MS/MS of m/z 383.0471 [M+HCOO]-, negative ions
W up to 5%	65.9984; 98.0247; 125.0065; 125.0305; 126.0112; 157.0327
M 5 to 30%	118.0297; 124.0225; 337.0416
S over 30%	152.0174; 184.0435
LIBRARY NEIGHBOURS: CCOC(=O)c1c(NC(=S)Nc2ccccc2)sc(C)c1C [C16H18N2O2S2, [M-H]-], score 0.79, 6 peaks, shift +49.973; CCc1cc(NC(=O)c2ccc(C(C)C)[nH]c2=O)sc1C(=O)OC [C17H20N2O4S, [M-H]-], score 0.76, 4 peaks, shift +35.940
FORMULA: C15H15ClN2O3S
FRAGMENTS: 337.0416 C15H14ClN2O3S-, 184.0435 C8H10NO2S-, 152.0174 C7H6NOS-
GROUPS: ester; methoxy; urea; benzene ring; thiophene; aryl chloride
SMILES: O=C(OC)c1c(NC(=O)Nc2cccc(Cl)c2)sc(C)c1C
NAME: methyl 2-{[(3-chloroanilino)carbonyl]amino}-4,5-dimethyl-3-thiophenecarboxylate
INSTRUMENT: Orbitrap ID-X, MSn scans merged into one pseudo-MS2
COLLISION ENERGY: NCE 15/20/40/60 merged
